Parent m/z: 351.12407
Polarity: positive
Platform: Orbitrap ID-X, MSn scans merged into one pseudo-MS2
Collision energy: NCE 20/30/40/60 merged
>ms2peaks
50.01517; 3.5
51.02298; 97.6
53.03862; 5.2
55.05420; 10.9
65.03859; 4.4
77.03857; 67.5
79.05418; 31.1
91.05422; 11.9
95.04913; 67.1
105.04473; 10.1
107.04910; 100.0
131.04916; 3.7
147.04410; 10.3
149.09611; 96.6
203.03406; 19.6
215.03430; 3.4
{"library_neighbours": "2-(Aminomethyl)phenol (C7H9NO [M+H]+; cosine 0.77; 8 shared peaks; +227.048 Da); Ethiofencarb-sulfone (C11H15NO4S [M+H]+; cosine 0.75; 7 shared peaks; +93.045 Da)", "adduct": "[M+H]+", "candidate_formulas": "C19H15FN4O2 (-3.2 ppm), C21H18O5 (+3.9 ppm), C9H25Cl2N6O2P (+4.1 ppm), C9H19ClN10OS (+4.4 ppm); 47 CHNOPSFCl formulas within 5 ppm", "formula": "C21H18O5", "fragments": "203.03406 C11H7O4+; 149.09611 C10H13O+; 107.04910 C7H7O+; 95.04913 C6H7O+; 91.05422 C7H7+; 79.05418 C6H7+; 77.03857 C6H5+; 51.02298 C4H3+", "rdbe": "13", "class": "Furanocoumarins", "smiles": "O=c1ccc2c(OCCCCOc3ccccc3)c3ccoc3cc2o1", "name": "5-(4-Phenoxybutoxy)psoralen"}
